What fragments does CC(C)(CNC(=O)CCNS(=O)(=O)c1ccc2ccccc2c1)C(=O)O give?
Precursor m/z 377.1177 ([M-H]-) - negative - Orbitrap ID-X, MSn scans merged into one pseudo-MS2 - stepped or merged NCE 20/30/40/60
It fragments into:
- HIGH (>30%): 41.9983 [CNO-] 70.0295 [C3H4NO-] 142.0657 206.0271 [C10H8NO2S-]
- MID (5-30%): 61.9703 [NOS-] 78.9731 [HNO2S-] 79.9809 [H2NO2S-] 115.0550 116.0713 [C5H10NO2-] 170.0815 [C8H12NO3-] 277.0641 [C13H13N2O3S-] 377.1158 [C18H21N2O5S-]
- LOW (<5%): 58.0295 [C2H4NO-] 63.9621 [O2S-] 77.9652 [NO2S-] 143.0498
